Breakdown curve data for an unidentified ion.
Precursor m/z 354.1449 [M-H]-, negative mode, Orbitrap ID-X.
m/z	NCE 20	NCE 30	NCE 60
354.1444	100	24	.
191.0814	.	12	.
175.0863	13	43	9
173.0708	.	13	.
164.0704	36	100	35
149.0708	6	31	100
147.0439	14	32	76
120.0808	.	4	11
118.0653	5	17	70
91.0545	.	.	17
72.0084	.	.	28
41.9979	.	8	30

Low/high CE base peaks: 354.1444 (C19H20N3O4-) / 149.0708 (C8H9N2O-).
Formula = C19H21N3O4
Smiles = O=C(Cn1nc2c(cc1=O)CCCC2)NC(Cc1ccccc1)C(=O)O
